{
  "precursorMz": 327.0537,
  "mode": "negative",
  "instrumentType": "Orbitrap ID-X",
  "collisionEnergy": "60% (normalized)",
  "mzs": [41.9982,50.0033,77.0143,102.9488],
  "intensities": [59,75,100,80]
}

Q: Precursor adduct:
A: [M-H]-
Q: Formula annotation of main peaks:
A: 77.0143 C4HN2-, 41.9982 CNO-
Q: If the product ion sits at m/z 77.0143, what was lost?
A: C9H9F3N2OS
Q: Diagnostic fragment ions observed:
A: 41.9982 = cyanate
Q: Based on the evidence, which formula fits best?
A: C13H11F3N4OS
Q: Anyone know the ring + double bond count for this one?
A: 9
Q: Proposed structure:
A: O=C(Nc1nc2c(s1)CCCC2)c1nccc(C(F)(F)F)n1
